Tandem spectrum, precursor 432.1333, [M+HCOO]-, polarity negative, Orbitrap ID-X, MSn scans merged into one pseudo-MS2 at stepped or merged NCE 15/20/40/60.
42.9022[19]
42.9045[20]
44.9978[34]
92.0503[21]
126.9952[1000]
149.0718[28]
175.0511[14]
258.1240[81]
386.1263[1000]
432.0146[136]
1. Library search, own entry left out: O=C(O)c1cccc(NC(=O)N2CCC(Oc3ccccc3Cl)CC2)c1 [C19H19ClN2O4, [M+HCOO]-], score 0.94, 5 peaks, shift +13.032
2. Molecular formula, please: C20H22ClN3O3
3. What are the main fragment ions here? 386.1263 C20H21ClN3O3-; 258.1240 C14H16N3O2-; 126.9952 C6H4ClO-
4. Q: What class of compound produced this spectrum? Benzene and substituted derivatives / N-phenylureas
5. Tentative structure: CNC(=O)c1cccc(NC(=O)N2CCC(Oc3ccccc3Cl)CC2)c1
